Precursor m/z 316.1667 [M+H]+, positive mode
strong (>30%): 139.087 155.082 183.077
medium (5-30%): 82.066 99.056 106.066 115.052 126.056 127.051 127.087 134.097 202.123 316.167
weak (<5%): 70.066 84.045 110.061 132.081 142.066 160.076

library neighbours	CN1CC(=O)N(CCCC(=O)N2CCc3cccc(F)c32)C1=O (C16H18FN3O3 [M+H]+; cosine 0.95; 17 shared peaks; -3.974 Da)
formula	C17H21N3O3
groups	amide; imide; urea; benzene ring
name	1-methyl-3-[4-(2-methyl-2,3-dihydro-1H-indol-1-yl)-4-oxobutyl]imidazolidine-2,4-dione
smiles	CC1Cc2ccccc2N1C(=O)CCCN1C(=O)CN(C)C1=O
instrument	Bruker timsTOF Pro 2
collision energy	stepped 20/40/60 eV
ccs	175.7
